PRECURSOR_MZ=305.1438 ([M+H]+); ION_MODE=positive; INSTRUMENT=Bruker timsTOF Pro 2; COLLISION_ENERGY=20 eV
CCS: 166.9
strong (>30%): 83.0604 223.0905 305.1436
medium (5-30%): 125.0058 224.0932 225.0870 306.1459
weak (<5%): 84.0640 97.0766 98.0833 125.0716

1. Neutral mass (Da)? 304.1358
2. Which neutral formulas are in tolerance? C9H19F3N4O4 (+2.2 ppm), C15H20N4OS (+2.4 ppm), C13H25N2O2PS (-3.0 ppm), C8H21FN4O7 (-9.5 ppm); 32 CHNOPSFCl formulas within 10 ppm
3. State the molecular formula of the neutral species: C15H20N4OS
4. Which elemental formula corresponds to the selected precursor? C15H21N4OS+
5. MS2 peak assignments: 223.0905 C11H15N2OS+; 125.0058 C6H5OS+; 98.0833 C5H10N2+; 97.0766 C5H9N2+; 83.0604 C4H7N2+
6. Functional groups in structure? amide; tertiary amine; piperazine; thiophene; imidazole
7. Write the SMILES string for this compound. Cc1ccsc1C(=O)N1CCN(C)C(c2nccn2C)C1
